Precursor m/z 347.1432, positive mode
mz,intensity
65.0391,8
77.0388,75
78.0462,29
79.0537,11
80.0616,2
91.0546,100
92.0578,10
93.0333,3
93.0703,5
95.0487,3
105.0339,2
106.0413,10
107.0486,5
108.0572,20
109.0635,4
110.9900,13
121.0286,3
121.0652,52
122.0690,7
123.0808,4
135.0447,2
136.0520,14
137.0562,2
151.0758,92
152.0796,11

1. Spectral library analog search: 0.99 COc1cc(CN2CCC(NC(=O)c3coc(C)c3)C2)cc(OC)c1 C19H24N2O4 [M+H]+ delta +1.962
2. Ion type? [M+H]+
3. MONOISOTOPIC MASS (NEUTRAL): 346.1351
4. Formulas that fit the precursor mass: C18H22N2O3S (+2.3 ppm), C14H26F3O2PS (+4.6 ppm), C18H22F4S (-5.5 ppm), C17H25Cl2FN2 (-5.7 ppm); 78 CHNOPSFCl formulas within 10 ppm
5. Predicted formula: C18H22N2O3S
6. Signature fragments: 91.0546 = benzyl/tropylium, 77.0388 = phenyl
7. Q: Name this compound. N-{1-[(3,5-dimethoxyphenyl)methyl]pyrrolidin-3-yl}thiophene-2-carboxamide
8. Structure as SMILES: COc1cc(CN2CCC(NC(=O)c3cccs3)C2)cc(OC)c1
9. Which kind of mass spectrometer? Bruker timsTOF Pro 2
10. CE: 60 eV
11. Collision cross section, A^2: 184.9
